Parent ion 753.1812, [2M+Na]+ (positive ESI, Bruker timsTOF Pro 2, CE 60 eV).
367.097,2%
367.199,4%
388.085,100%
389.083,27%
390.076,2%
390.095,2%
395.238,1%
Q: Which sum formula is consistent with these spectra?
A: C18H15N5O2S
